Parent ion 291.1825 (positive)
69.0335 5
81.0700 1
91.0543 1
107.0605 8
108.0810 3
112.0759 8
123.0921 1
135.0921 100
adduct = [M+H]+
candidate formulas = C14H27ClN2O2 (-3.0 ppm), C15H22N4O2 (+3.3 ppm), C15H30OS2 (+4.9 ppm); 12 CHNOPSFCl formulas within 10 ppm
formula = C15H22N4O2
groups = amide, lactam, pyrazole
smiles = CC1CC(=O)NC(C(=O)NCc2[nH]nc3c2CCCC3)C1
instrument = Bruker timsTOF Pro 2
collision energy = 40 eV
ccs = 176.9
